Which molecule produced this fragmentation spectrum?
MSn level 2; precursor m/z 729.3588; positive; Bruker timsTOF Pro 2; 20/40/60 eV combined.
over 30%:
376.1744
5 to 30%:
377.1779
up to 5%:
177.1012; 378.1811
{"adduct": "[2M+Na]+", "formula": "C19H23N5O2", "smiles": "O=C(NC1CC1)C1CCCN1C(=O)NCc1cnn(-c2ccccc2)c1"}
